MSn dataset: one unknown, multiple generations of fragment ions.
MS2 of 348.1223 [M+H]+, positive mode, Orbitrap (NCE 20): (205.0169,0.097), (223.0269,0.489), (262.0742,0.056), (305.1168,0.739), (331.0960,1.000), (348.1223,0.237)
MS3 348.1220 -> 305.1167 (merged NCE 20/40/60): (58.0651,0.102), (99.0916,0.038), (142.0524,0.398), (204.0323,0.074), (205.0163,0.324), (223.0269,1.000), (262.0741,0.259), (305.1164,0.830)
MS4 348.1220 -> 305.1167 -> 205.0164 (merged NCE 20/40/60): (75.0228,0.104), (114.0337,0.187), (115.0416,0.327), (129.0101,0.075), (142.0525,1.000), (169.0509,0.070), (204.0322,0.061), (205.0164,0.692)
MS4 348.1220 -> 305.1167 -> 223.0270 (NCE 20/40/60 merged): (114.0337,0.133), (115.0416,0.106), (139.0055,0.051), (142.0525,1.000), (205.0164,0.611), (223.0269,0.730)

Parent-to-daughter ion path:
C16H19ClN5O2+ -(CHNO)-> C15H18ClN4O+ -(C5H12N2)-> C10H6ClN2O+
Q: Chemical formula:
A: C16H18ClN5O2
Q: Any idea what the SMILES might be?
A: n1c(C(=O)N2CCCN(C(N)=O)CC2)ccn1-c1ccc(Cl)cc1
